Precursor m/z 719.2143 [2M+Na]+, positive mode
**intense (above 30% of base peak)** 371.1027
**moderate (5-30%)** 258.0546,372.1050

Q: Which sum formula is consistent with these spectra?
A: C17H17FN2O5
Q: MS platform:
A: Bruker timsTOF Pro 2
Q: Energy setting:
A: 40 eV
Q: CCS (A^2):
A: 258.9
